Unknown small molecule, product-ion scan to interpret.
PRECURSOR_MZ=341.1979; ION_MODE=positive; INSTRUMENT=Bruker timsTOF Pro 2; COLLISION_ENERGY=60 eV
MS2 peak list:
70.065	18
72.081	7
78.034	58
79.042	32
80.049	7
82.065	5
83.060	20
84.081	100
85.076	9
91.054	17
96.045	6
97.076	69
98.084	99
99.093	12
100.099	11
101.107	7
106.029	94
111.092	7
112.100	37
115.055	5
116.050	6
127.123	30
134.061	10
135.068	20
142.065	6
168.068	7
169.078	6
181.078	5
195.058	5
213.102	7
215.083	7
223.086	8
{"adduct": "[M+H]+", "neutral_mass": "340.1899", "precursor_ion": "C19H25N4O2+", "fragments": "106.029 C6H4NO+, 98.084 C5H10N2+, 84.081 C5H10N+", "formula": "C19H24N4O2", "rdbe": "10", "groups": "amide, tertiary amine, benzene ring, pyridine, piperazine", "smiles": "CN1CCN(CCOc2ccc(NC(=O)c3ccncc3)cc2)CC1"}
